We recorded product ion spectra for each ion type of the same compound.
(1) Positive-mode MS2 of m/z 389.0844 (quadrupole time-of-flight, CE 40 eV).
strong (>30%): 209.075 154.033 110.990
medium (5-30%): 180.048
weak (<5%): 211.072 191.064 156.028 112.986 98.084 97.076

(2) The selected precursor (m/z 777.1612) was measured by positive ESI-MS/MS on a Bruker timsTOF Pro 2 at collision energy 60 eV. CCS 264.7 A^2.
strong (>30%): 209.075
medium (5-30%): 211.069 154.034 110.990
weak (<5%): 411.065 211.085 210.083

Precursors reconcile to 388.0771 from 389.0844 as [M+H]+; 388.0770 from 777.1612 as [2M+H]+.
Q: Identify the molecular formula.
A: C18H17ClN4O2S
Q: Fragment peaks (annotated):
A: from the [M+H]+ precursor, 209.075 C10H13N2OS+; 180.048 C9H10NOS+; 154.033 C7H8NOS+; 110.990 C5H3OS+; 98.084 C5H10N2+
Q: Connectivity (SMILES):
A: C(c1nnc(-c2ccccc2Cl)o1)N1CCN(C(=O)c2cccs2)CC1
